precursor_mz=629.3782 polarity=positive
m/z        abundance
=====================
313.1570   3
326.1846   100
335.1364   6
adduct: [2M+Na]+
formula: C17H25N3O2
fragments: 326.1846 C17H25N3NaO2+
instrument: Bruker timsTOF Pro 2
collision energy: 20 eV
ccs: 256.0
